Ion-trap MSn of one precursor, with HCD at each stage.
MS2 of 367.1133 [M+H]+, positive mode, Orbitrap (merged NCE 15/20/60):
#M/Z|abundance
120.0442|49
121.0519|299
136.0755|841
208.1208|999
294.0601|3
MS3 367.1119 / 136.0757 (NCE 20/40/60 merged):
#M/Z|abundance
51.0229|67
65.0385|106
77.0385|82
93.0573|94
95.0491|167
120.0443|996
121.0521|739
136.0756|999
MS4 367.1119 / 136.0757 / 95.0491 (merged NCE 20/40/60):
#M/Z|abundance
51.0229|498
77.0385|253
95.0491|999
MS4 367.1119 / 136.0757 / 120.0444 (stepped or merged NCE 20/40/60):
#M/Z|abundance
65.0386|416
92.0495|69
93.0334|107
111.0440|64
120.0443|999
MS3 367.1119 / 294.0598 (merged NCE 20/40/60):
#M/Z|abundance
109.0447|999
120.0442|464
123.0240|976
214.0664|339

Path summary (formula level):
C17H20FN2O4S+, minus C9H10FNO3S gives C8H10NO+, minus C2H3N gives C6H7O+
C17H20FN2O4S+, minus C9H10FNO3S gives C8H10NO+, minus CH4 gives C7H6NO+
C17H20FN2O4S+, minus C3H7NO gives C14H13FNO3S+
Formula	C17H19FN2O4S
Smiles	CCNC(=O)CN(c1ccccc1OC)S(=O)(=O)c1ccc(F)cc1
Name	N-ethyl-2-[N-(2-methoxyphenyl)-4-fluorobenzenesulfonamido]acetamide
